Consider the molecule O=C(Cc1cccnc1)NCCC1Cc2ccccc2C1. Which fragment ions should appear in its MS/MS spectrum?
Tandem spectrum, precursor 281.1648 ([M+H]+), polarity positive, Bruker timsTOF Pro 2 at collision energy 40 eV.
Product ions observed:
mz,intensity
91.055,7
92.050,20
93.058,38
94.065,17
117.071,36
120.045,100
145.102,25
281.166,28
CCS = 162.8
